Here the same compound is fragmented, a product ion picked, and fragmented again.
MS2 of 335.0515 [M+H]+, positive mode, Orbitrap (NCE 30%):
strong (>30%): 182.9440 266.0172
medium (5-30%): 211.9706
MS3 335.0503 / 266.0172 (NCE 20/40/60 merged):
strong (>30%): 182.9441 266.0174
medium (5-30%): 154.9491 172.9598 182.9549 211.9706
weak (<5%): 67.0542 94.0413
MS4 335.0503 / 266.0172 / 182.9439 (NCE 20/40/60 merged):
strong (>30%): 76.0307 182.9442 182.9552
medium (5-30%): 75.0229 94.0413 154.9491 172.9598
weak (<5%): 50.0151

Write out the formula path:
C14H16BrN4O+, minus C2H3N3 gives C12H13BrNO+, minus C5H9N gives C7H4BrO+
Neutral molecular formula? C14H15BrN4O
Annotated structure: O=C(c1cccc(Br)c1)N1CCC(n2ccnn2)CC1
